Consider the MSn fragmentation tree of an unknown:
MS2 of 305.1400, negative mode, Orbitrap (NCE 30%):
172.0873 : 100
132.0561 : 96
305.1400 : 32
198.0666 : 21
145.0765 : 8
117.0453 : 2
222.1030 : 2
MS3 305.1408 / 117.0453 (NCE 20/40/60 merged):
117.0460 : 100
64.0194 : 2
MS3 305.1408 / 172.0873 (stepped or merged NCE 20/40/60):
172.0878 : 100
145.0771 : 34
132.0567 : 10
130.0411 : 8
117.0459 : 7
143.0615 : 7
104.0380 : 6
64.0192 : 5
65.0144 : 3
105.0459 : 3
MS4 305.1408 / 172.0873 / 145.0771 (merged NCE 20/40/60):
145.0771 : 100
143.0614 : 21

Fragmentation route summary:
C18H17N4O-, minus C11H12N2O gives C7H5N2-
C18H17N4O-, minus C8H7NO gives C10H10N3-, minus CHN gives C9H9N2-
What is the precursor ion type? [M-H]-. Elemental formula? C18H18N4O. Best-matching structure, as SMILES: Cc1cc(NC2CCC(=O)NC2c2ccccc2)ncc1C#N.
